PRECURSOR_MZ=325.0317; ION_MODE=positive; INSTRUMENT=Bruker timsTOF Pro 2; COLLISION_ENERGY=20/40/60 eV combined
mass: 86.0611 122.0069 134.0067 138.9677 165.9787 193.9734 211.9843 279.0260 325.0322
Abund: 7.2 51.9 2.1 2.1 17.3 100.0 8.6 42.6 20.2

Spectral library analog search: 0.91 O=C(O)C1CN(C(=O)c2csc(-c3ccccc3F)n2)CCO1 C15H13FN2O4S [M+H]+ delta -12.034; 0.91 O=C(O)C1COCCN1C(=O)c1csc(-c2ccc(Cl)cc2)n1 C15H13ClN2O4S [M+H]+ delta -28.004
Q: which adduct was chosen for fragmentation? [M+H]+
Neutral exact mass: 324.0238
Formula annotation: C13H12N2O4S2
Major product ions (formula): 279.0260 C12H11N2O2S2+; 193.9734 C8H4NOS2+; 165.9787 C7H4NS2+
Precursor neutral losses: CH2O2 (formic acid (or H2O + CO)) to 279.0260
Any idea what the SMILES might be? O=C(O)C1COCCN1C(=O)c1csc(-c2cccs2)n1
Compound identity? 4-[2-(thiophen-2-yl)-1,3-thiazole-4-carbonyl]morpholine-3-carboxylic acid
